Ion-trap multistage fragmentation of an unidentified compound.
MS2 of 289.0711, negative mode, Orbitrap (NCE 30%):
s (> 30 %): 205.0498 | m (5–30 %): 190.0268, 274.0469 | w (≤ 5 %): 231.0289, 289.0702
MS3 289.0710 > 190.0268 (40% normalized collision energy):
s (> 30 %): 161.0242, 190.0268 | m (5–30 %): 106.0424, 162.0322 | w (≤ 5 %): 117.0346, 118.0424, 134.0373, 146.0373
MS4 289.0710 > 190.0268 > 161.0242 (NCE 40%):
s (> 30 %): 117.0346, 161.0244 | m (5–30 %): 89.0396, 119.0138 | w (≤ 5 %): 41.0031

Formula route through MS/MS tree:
C15H13O6- -(C5H7O2)-> C10H6O4- -(CHO)-> C9H5O3-
What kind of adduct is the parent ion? [M-H]-. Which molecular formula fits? C15H14O6. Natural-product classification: Polyketides / Naphthalenes. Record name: O8-Demethylfonsecin B. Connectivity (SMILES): c1(O)cc(OC)c2c(O)c3c(cc2c1)OC(C)(O)CC3=O.
